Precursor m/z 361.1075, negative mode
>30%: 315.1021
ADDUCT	[M+HCOO]-
NEUTRAL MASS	316.1093
FORMULA	C13H20N2O5S
FRAGMENTS	315.1021 C13H19N2O5S-
GROUPS	amide; sulfonamide; furan
NAME	N-(4-ethyloxan-4-yl)-5-methyl-4-sulfamoylfuran-2-carboxamide
SMILES	CCC1(NC(=O)c2cc(S(N)(=O)=O)c(C)o2)CCOCC1
INSTRUMENT	Orbitrap ID-X
COLLISION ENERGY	NCE 20%
